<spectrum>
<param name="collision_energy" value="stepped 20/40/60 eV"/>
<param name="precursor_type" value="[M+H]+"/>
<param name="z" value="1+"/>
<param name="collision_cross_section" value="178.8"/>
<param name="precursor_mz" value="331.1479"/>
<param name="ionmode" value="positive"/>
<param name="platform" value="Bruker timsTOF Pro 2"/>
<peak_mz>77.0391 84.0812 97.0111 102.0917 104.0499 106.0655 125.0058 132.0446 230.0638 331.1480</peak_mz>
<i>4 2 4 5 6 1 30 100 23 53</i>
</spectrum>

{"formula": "C18H22N2O2S", "smiles": "Cc1cscc1C(=O)Nc1ccccc1CN1CCC(O)CC1"}
